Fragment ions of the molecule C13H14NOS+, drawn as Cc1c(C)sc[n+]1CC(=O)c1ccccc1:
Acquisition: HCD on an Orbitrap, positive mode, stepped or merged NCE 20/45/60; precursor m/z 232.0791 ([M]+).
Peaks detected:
65.0383 [0.038], 68.0492 [0.131], 86.0182 [0.026], 91.0539 [0.843] C7H7+, 105.0332 [0.046] C7H5O+, 114.0370 [0.023] C5H8NS+, 119.0489 [0.065] C8H7O+, 127.0447 [0.132] C6H9NS+, 232.0793 [1.000] C13H14NOS+
